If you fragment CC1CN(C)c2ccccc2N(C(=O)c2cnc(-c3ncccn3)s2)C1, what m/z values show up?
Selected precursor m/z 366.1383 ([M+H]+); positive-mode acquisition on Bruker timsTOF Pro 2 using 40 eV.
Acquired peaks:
#M/Z	Intensity
130.0651	0.03
133.0765	0.39
134.0839	0.17
144.0815	0.02
146.0873	0.05
147.0921	0.07
149.0720	0.06
161.0716	0.38
162.0127	0.39
164.0278	0.06
175.1235	0.07
176.1314	0.42
190.0077	1.00
192.0238	0.03
366.1396	0.28
